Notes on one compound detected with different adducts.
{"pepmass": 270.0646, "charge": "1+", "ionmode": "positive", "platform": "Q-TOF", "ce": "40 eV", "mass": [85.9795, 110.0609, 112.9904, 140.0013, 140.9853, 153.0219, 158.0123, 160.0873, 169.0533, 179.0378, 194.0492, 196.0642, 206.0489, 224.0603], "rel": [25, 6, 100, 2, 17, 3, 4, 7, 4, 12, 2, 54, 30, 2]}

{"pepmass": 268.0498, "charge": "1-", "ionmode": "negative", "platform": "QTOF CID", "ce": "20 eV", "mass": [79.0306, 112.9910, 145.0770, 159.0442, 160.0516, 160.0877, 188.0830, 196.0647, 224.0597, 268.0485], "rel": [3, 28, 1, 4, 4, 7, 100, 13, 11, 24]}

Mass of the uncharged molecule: 269.0573 from 270.0646 as [M+H]+; 269.0571 from 268.0498 as [M-H]-.
{"formula": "C11H12ClN3O3", "fragments": "from the [M+H]+ precursor, 206.0489 C10H9ClN3+, 196.0642 C9H11ClN3+, 160.0873 C9H10N3+, 140.9853 C5H2ClN2O+, 112.9904 C4H2ClN2+", "smiles": "O=C(NC1(C(=O)O)CCCC1)c1ncncc1Cl"}
